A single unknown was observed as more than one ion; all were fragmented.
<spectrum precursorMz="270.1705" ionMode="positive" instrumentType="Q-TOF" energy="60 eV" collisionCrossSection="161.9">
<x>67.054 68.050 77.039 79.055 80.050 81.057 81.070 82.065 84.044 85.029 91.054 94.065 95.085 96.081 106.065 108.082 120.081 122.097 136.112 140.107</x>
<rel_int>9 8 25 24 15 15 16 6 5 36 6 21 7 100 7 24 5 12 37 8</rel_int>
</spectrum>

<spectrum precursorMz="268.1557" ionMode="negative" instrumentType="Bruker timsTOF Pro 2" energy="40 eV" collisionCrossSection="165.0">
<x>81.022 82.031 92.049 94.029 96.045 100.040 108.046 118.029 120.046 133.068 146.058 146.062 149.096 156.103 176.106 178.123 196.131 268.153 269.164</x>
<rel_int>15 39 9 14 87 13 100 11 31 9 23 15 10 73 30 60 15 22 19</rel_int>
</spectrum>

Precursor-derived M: 269.1632 from 270.1705 as [M+H]+; 269.1630 from 268.1557 as [M-H]-.
- Formula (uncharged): C14H23NO4
- Top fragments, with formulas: from the [M-H]- precursor, 178.123 C11H16NO-; 156.103 C8H14NO2-; 108.046 C6H6NO-; 96.045 C5H6NO-; 82.031 C4H4NO-
- Connectivity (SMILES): CCOC1CC1C(=O)N1CCCC(CCC(=O)O)C1
